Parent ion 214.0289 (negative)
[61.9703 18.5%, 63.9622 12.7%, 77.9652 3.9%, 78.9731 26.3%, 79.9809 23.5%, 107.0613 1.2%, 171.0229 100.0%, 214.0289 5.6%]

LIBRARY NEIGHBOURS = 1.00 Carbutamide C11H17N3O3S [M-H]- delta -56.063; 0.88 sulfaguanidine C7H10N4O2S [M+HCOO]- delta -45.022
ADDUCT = [M-H]-
FORMULA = C7H9N3O3S
FRAGMENTS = 171.0229 C6H7N2O2S-, 79.9809 H2NO2S-, 78.9731 HNO2S-, 77.9652 NO2S-, 63.9622 O2S-, 61.9703 NOS-
CLASS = Benzenoids > Benzene and substituted derivatives > Benzenesulfonamides
SMILES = NC(=O)NS(=O)(=O)c1ccc(N)cc1
NAME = Sulfacarbamide
INSTRUMENT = Orbitrap ID-X, MSn scans merged into one pseudo-MS2
COLLISION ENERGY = merged NCE 20/30/40/60
